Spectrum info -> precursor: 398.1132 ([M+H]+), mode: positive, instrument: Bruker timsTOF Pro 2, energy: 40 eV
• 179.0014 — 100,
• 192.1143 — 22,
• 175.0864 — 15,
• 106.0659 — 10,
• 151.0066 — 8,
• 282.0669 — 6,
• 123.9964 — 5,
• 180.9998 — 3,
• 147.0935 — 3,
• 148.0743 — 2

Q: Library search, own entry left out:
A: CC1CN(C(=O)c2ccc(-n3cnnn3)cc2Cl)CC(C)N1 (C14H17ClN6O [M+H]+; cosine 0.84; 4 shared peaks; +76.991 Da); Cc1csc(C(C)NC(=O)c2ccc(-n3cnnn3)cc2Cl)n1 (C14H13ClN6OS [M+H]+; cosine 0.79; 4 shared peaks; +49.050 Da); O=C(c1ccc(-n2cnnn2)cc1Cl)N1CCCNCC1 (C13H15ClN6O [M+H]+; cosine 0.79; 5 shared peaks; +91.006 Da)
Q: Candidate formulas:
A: C18H16ClN7O2 (+1.3 ppm), C18H24ClN3OS2 (+2.5 ppm), C11H18F2N7O5P (-4.0 ppm), C11H18F3N9S2 (-4.9 ppm), C11H21F2NO12 (+6.9 ppm); 166 CHNOPSFCl formulas within 10 ppm
Q: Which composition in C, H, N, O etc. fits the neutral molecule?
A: C18H16ClN7O2
Q: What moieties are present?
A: amide, urea, benzene ring, aryl chloride
Q: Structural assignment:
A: c1nnnn1-c1ccc(C(=O)Nc2cccc(N3CCNC3=O)c2C)c(Cl)c1
